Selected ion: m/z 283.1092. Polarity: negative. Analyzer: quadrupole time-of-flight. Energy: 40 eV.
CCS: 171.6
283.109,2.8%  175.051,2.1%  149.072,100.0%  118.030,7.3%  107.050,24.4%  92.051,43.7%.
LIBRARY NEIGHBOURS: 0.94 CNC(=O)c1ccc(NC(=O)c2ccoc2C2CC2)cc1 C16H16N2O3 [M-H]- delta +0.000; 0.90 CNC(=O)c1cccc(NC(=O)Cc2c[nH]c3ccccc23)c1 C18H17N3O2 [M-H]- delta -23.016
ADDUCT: [M-H]-
FORMULA: C16H16N2O3
FRAGMENTS: 149.072 C8H9N2O-, 118.030 C7H4NO-, 107.050 C7H7O-, 92.051 C6H6N-
SMILES: CNC(=O)c1cccc(NC(=O)c2cc(C)ccc2O)c1
